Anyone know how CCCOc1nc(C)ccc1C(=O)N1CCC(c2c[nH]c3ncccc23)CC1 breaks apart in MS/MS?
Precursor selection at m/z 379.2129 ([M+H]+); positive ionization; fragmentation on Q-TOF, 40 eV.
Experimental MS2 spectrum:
#m/z|Relative intensity
84.081|2
108.045|4
119.061|2
136.040|100
138.055|4
178.087|12
202.135|14
